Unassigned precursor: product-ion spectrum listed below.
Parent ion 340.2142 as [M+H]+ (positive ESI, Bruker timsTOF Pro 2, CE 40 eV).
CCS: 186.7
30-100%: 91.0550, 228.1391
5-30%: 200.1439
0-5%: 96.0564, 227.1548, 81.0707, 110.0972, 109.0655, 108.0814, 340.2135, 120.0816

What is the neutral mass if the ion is [M+H]+? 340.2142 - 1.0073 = 339.2069 Da.
Note: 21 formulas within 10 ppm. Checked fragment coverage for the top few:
C16H26FN5O2 -0.4 ppm, 71%
C17H30N3O2P -1.9 ppm, 71%
C19H25N5O +3.0 ppm, 100%
C18H29NO5 +6.9 ppm, 62%
C16H29N5OS -7.0 ppm, 71%
C19H25N5O was retained as the molecular formula: +3.0 ppm, RDBE 10, best fragment agreement.
Working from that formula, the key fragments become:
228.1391 C15H18NO+, loss of C4H8N4
227.1548 C15H19N2+, loss of C4H7N3O
200.1439 C14H18N+, loss of C5H8N4O
96.0564 C4H6N3+, loss of C15H20N2O
91.0550 C7H7+, loss of C12H19N5O; benzyl/tropylium
Final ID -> CC(NC(=O)C12CCCC1CN(Cc1ccccc1)C2)c1nc[nH]n1 | C19H25N5O
